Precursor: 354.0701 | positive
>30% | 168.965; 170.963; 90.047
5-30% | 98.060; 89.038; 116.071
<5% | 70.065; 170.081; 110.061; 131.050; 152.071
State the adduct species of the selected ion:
[M+H]+
Monoisotopic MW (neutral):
353.0627
From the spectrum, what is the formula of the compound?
C16H20BrNO3
What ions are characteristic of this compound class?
70.065 = pyrrolinium (proline/pyrrolidine immonium)
Elucidated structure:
CCC(Cc1ccccc1Br)C(=O)N1CCC(C(=O)O)C1
Instrument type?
Bruker timsTOF Pro 2
Collision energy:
60 eV
CCS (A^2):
166.7
